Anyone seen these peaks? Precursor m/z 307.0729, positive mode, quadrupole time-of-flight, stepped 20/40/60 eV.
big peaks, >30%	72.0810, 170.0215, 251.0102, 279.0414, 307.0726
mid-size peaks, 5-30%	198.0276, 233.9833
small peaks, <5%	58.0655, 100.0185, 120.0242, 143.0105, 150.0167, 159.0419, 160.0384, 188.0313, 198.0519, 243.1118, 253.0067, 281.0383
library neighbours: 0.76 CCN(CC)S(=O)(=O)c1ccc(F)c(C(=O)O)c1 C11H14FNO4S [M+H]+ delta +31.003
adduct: [M+H]+
formula: C12H13F3N2O2S
fragments: 279.0414 C10H10F3N2O2S+; 251.0102 C8H6F3N2O2S+; 233.9833 C8H3F3NO2S+; 170.0215 C8H3F3N+; 143.0105 C7H2F3+; 72.0810 C4H10N+
smiles: c1(S(=O)(=O)N(CC)CC)ccc(C(F)(F)F)cc1C#N
